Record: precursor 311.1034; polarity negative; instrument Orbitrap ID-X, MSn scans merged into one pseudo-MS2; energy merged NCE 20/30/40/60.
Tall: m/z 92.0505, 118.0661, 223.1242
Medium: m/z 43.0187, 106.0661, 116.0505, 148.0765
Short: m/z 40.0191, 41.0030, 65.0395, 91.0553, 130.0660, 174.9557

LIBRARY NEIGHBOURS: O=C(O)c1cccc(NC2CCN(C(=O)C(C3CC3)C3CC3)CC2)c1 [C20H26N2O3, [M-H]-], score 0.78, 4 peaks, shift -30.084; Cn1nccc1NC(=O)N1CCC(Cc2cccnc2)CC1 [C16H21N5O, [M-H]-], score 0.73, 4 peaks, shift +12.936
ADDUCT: [M-H]-
FORMULA: C17H16N2O4
SMILES: O=C(Nc1ccccc1)OCC1CN(c2ccccc2)C(=O)O1
